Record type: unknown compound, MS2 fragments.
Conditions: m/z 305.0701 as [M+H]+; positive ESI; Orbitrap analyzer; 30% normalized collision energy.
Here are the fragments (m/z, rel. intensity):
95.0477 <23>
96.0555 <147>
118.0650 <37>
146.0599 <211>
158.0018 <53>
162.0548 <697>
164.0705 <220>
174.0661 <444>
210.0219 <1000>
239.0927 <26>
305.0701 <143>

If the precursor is [M+H]+, then M = 305.0701 - 1.0073 = 304.0628 Da.
We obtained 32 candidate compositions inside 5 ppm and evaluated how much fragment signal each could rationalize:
C13H12N4O3S -0.6 ppm, 100%
C8H13ClN8OS +2.2 ppm, 99%
C7H18Cl2N6OS -3.8 ppm, 92%
C10H13FN4O4S -4.4 ppm, 100%
Coverage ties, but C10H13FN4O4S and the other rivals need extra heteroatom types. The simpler C13H12N4O3S is right (-0.6 ppm; RDBE 10).
Candidate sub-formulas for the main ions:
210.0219 C9H8NO3S+, loss of C4H5N3
158.0018 C4H4N3O2S+, loss of C9H9NO
146.0599 C9H8NO+, loss of C4H5N3O2S
118.0650 C8H8N+, loss of C5H5N3O3S
96.0555 C4H6N3+, loss of C9H7NO3S
Interpreted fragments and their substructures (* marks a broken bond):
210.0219 *S(=O)(=O)c1ccc2c(c1)CCC(=O)N2
158.0018 *S(=O)(=O)Nc1cccnn1
146.0599 *c1ccc2c(c1)CCC(=O)N2
96.0555 *Nc1cccnn1
Our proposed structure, O=C1CCc2cc(S(=O)(=O)Nc3cccnn3)ccc2N1, matches the formula C13H12N4O3S.
